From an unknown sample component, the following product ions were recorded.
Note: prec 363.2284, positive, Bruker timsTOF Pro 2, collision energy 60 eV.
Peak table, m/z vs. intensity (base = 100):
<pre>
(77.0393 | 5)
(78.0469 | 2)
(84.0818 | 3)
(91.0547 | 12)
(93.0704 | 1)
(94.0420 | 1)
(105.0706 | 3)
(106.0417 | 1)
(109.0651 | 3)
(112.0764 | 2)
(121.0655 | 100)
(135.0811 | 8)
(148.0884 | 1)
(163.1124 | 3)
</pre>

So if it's [M+H]+, the molecule itself is 363.2284 - 1.0073 = 362.2211 Da.
Elemental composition C20H30N2O4 (+1.6 ppm, RDBE 7), picked from 32 formulas within 10 ppm.
Fragment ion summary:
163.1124 C11H15O+, loss of C9H16N2O3
121.0655 C8H9O+, loss of C12H22N2O3
91.0547 C7H7+, loss of C13H24N2O4; benzyl/tropylium
77.0393 C6H5+, loss of C14H26N2O4; phenyl
Fragment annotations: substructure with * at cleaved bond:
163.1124 *C(c1ccc(OC)cc1)C(C)C
121.0655 *C(*)c1ccc(OC)cc1
77.0393 *c1ccc(*)cc1
Answer: C20H30N2O4, CCOC(=O)C1CCN(C(=O)NC(c2ccc(OC)cc2)C(C)C)CC1
Stereo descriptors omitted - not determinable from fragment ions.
